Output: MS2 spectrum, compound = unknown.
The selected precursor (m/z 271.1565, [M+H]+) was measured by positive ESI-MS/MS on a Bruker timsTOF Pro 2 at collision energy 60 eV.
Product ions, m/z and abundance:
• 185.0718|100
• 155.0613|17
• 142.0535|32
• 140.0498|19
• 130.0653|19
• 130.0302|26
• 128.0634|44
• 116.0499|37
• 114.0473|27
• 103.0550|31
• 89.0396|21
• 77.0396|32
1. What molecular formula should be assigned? C15H18N4O
2. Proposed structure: Cn1ncc(C(=O)N2CCNCC2)c1-c1ccccc1
